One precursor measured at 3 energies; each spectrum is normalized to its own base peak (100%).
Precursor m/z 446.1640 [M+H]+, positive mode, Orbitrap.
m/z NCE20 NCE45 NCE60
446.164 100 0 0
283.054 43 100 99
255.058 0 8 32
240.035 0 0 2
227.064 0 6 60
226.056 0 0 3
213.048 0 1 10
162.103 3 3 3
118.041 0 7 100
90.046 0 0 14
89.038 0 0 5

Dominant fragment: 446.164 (C24H24N5O2S+) at low energy, 118.041 (C8H6O+) at high energy.
FORMULA: C24H23N5O2S
SMILES: O=C(c1ccc(CN2C(=O)CSc3ncccc32)cc1)N1CCN(c2ccccn2)CC1
NAME: 1-({4-[4-(PYRIDIN-2-YL)PIPERAZINE-1-CARBONYL]PHENYL}METHYL)-1H,2H,3H-PYRIDO[2,3-B][1,4]THIAZIN-2-ONE
